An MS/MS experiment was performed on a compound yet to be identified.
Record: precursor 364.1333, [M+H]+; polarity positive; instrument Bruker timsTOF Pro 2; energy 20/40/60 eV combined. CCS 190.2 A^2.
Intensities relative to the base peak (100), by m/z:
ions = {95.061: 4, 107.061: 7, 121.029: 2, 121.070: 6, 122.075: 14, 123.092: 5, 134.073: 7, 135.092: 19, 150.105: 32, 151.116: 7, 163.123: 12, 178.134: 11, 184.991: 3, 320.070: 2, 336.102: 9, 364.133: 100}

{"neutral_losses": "C2H4 (ethylene) to 336.102", "formula": "C17H21N3O4S", "groups": "sulfonamide, benzene ring, pyridine", "smiles": "CCN(CC)c1ccc(CNS(=O)(=O)c2cccc3c2OCO3)cn1"}
